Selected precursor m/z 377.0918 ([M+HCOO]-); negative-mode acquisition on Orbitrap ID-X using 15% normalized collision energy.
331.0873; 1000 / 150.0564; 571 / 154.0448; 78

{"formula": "C15H16N4O3S", "neutral_losses": "CH2O2 (formic acid from the adduct) to 331.0873", "smiles": "COC(=O)c1ccc(NC(=O)Nc2c3c(nn2C)CSC3)cc1"}
